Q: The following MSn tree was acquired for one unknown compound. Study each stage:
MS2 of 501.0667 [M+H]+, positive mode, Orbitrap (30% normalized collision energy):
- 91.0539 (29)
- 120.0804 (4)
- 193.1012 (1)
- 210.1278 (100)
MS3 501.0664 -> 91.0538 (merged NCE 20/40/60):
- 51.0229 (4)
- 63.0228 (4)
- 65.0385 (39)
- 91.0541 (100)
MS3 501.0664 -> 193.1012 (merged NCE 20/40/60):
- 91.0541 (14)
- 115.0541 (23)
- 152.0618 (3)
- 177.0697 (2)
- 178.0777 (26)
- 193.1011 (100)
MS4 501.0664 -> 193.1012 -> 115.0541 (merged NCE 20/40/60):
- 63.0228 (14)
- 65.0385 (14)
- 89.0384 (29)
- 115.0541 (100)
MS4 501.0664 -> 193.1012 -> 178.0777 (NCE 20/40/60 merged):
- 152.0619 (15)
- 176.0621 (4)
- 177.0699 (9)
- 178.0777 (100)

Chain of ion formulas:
C23H22IN2O3+ -(C16H15IN2O3)-> C7H7+
C23H22IN2O3+ -(C8H9IN2O3)-> C15H13+ -(C6H6)-> C9H7+
C23H22IN2O3+ -(C8H9IN2O3)-> C15H13+ -(CH3)-> C14H10+
Which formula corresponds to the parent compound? C23H21IN2O3
What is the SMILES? O=C(O)c1cc(I)ccc1NC(=O)C(Cc1ccccc1)NCc1ccccc1
